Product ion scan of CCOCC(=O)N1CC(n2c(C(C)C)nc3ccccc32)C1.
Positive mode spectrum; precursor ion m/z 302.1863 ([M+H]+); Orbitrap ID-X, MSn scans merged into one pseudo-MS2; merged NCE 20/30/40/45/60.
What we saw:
S over 30%: 182.154, 302.186 [C17H24N3O2+]
M 5 to 30%: 42.034 [C2H4N+], 43.018 [C2H3O+], 58.065 [C3H8N+], 59.049 [C3H7O+], 70.065 [C4H8N+], 84.081 [C5H10N+], 123.055, 128.107, 187.123 [C12H15N2+]
W up to 5%: 67.054, 112.112, 157.076 [C10H9N2+], 171.092 [C11H11N2+]
